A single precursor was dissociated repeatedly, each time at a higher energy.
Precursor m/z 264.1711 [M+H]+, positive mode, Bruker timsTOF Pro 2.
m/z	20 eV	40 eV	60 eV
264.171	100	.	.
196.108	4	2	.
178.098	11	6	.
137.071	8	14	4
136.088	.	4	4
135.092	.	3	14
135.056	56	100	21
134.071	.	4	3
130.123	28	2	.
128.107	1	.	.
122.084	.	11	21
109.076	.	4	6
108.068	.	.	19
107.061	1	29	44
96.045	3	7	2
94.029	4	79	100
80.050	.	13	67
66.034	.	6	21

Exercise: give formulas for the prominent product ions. 178.098 C9H12N3O+; 137.071 C7H9N2O+; 135.056 C7H7N2O+; 130.123 C7H16NO+; 108.068 C6H8N2+; 107.061 C6H7N2+; 80.050 C5H6N+
Formula: C14H21N3O2
Can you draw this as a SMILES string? CCC1(C)COCCN1C(=O)c1cnc(C)nc1C
